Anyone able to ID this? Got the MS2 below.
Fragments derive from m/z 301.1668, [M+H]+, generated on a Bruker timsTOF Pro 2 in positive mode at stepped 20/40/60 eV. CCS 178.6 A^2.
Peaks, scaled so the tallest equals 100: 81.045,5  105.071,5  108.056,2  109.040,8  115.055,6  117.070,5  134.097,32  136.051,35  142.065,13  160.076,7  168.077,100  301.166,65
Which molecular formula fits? C16H20N4O2. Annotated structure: COCCn1cc(NC(=O)N2CCc3ccccc3C2)cn1.
